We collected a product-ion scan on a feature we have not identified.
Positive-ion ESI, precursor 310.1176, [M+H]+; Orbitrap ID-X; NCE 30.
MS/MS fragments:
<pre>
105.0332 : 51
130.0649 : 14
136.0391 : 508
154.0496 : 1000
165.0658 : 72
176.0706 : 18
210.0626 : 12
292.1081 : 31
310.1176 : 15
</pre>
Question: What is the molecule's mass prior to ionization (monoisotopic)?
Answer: 309.1113
Question: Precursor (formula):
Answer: C17H16N3O3+
Question: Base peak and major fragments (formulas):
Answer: 292.1081 C17H14N3O2+, 165.0658 C8H9N2O2+, 136.0391 C7H6NO2+
Question: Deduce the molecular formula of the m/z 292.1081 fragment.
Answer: C17H14N3O2+
Question: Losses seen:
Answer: H2O (water) to 292.1081
Question: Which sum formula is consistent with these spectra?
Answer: C17H15N3O3
Question: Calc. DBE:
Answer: 12
Question: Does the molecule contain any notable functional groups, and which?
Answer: amide, benzene ring, pyridine
Question: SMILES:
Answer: c1(-c2ccccc2)cc(CNC(=O)c2cccn(C)c2=O)no1
